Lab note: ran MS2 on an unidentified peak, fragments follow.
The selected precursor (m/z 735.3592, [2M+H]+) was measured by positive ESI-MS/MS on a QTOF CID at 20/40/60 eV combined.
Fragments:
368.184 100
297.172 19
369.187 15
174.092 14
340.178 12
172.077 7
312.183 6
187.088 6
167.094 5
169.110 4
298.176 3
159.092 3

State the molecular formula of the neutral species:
C18H21N7O2
Putative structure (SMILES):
CCc1ccccc1-n1cc(C(=O)N2CCCC(c3nc(=O)[nH][nH]3)C2)nn1
What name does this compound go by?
5-{1-[1-(2-ethylphenyl)-1H-1,2,3-triazole-4-carbonyl]piperidin-3-yl}-2,3-dihydro-1H-1,2,4-triazol-3-one
